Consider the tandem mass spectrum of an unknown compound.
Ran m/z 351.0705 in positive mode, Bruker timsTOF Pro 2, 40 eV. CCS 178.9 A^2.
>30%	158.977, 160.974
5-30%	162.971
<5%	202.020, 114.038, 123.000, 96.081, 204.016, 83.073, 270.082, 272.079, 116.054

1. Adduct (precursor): [M+H]+
2. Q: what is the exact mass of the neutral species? 350.0623
3. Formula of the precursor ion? C14H21Cl2N2O2S+
4. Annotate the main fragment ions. 114.038 C5H8NS+
5. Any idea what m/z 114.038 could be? C5H8NS+
6. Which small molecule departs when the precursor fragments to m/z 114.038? C9H13Cl2NO2
7. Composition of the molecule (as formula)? C14H20Cl2N2O2S
8. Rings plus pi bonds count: 5
9. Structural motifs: primary amine, sulfonamide, benzene ring, piperidine, aryl chloride
10. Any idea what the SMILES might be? CC(N)C1CCCN(S(=O)(=O)Cc2ccc(Cl)c(Cl)c2)C1
